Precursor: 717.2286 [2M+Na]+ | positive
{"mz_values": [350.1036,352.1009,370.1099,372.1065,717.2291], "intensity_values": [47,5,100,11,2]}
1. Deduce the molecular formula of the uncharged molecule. C18H19ClFN3O
2. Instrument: Bruker timsTOF Pro 2
3. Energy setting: 20/40/60 eV combined
4. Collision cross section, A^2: 250.9
